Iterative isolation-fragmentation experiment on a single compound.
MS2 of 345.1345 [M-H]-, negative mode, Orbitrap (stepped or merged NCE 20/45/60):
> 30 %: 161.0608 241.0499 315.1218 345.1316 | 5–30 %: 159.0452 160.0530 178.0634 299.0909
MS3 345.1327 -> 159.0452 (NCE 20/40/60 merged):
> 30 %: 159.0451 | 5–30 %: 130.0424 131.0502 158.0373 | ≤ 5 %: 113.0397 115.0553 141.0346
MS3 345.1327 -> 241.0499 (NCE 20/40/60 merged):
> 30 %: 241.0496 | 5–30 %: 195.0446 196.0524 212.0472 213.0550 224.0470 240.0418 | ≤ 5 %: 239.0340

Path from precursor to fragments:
C19H21O6- -(C9H14O4)-> C10H7O2-
- Determine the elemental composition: C19H22O6
- Class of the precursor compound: Lignans, neolignans and related compounds > Furanoid lignans > Tetrahydrofuran lignans
- Natural-product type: Shikimates and Phenylpropanoids > Lignans > Furanoid lignans
- Structure, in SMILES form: COc1cc(CC2COC(c3ccc(O)c(O)c3)C2CO)ccc1O
- Identified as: Taxiresinol
